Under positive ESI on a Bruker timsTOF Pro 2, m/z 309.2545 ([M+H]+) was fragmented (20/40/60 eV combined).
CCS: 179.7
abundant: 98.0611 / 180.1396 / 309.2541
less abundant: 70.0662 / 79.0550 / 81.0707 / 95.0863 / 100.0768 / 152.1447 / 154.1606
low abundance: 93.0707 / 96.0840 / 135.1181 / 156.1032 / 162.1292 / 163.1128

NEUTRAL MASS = 308.2464
PRECURSOR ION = C18H33N2O2+
FORMULA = C18H32N2O2
RDBE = 4
SMILES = C1(CCNC(=O)N2CCCC2CC2CCCC2)CCCOC1
NAME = 2-(cyclopentylmethyl)-N-[2-(oxan-3-yl)ethyl]pyrrolidine-1-carboxamide
